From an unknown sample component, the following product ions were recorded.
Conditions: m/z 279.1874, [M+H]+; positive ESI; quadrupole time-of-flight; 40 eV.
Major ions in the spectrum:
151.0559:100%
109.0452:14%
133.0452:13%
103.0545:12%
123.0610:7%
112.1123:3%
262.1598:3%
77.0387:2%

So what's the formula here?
C16H23FN2O
What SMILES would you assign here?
CCc1ccc(F)cc1C(=O)N1CCCCC1CCN
